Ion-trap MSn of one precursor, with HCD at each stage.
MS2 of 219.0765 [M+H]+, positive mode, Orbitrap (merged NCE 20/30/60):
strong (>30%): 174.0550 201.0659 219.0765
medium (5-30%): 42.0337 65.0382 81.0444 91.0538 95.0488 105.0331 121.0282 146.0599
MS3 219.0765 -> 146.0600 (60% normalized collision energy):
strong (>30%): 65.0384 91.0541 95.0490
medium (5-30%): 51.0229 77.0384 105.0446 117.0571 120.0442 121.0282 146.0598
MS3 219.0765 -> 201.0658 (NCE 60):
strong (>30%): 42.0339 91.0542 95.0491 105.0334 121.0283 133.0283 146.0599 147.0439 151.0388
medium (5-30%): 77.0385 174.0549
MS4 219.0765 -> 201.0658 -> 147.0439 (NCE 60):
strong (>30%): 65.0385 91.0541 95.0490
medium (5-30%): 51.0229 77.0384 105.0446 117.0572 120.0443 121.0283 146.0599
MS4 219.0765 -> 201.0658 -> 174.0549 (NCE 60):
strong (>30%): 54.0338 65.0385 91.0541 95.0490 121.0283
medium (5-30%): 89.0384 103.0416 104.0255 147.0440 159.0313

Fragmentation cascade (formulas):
C11H11N2O3+ -(H2O)-> C11H9N2O2+ -(C2H2N2)-> C9H7O2+
C11H11N2O3+ -(H2O)-> C11H9N2O2+ -(CHN)-> C10H8NO2+
1. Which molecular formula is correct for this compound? C11H10N2O3
2. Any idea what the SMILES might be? Cn1cc(Oc2ccccc2C(=O)O)cn1
